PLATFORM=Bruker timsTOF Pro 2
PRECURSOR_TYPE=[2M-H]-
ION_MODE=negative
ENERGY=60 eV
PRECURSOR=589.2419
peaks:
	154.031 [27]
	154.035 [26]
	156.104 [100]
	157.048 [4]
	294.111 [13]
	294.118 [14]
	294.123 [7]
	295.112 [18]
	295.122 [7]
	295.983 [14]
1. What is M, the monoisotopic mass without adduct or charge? 295.1242
2. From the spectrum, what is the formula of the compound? C15H21NO3S
3. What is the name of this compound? 2-[3-(thiophen-3-yl)propanamido]cycloheptane-1-carboxylic acid
4. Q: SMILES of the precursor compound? O=C(CCc1ccsc1)NC1CCCCCC1C(=O)O
